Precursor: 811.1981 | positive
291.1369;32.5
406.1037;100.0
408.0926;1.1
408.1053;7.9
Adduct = [2M+H]+
Formula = C19H17F2N3O3S
Instrument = Bruker timsTOF Pro 2
Collision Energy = 60 eV
Ccs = 278.2
